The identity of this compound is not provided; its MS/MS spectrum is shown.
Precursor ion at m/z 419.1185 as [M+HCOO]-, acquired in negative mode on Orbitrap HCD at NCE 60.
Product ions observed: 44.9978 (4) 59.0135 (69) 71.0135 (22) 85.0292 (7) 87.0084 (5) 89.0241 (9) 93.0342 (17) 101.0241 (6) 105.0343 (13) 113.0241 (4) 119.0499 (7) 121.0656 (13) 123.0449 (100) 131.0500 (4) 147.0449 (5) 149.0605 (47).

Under [M+HCOO]-, neutral M equals 419.1185 - 44.9982 = 374.1203 Da.
Candidates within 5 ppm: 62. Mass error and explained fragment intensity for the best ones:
C21H24ClO2P +0.1 ppm, 100%
C22H24Cl2O -0.3 ppm, 100%
C13H14N10O4 +0.9 ppm, 100%
C16H22O10 -2.7 ppm, 100%
Parsimony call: C16H22O10 (-2.7 ppm, RDBE 6) beats C22H24Cl2O, which covers the fragments equally but needs more heteroatom kinds.
Key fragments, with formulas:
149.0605 C9H9O2-, loss of C8H14O10
123.0449 C7H7O2-, loss of C10H16O10
121.0656 C8H9O-, loss of C9H14O11
105.0343 C7H5O-, loss of C10H18O11
93.0342 C6H5O-, loss of C11H18O11
71.0135 C3H3O2-, loss of C14H20O10
59.0135 C2H3O2-, loss of C15H20O10; acetate or sugar cross-ring ion
Class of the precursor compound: Terpene glycosides
Occurs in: Eucommia ulmoides, Gardenia jasminoides, Galium mollugo, Cistanche tubulosa and 45 more
Taken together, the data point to Geniposidic acid (C16H22O10; O=C(O)C1=COC(OC2OC(CO)C(O)C(O)C2O)C2C(CO)=CCC12).
